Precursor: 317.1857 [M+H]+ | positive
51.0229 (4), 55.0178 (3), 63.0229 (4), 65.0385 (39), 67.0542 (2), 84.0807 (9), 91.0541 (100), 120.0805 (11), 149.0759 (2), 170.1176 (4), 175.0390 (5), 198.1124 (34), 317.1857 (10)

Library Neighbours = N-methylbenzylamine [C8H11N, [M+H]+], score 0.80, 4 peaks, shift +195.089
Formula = C18H24N2O3
Fragments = 198.1124 C10H16NO3+; 91.0541 C7H7+; 65.0385 C5H5+
Smiles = COC1CCCN(C(=O)C2CC(=O)N(Cc3ccccc3)C2)C1
Instrument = Orbitrap ID-X, MSn scans merged into one pseudo-MS2
Collision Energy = stepped or merged NCE 20/30/40/60
